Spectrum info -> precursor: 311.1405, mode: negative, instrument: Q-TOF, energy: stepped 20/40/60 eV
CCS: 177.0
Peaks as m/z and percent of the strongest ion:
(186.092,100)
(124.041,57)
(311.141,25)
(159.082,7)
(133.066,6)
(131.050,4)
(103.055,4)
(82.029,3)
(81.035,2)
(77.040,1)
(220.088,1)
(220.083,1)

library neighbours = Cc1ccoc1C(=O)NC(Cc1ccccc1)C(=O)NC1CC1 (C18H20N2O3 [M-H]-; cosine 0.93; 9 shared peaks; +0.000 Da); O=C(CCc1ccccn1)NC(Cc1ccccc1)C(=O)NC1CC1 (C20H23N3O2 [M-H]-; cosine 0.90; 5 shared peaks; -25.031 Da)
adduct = [M-H]-
neutral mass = 312.1474
formula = C18H20N2O3
precursor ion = C18H19N2O3-
fragments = 186.092 C12H12NO-; 159.082 C11H11O-; 124.041 C6H6NO2-
rdbe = 10
groups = amide, benzene ring, furan
smiles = Cc1occc1C(=O)NC(Cc1ccccc1)C(=O)NC1CC1
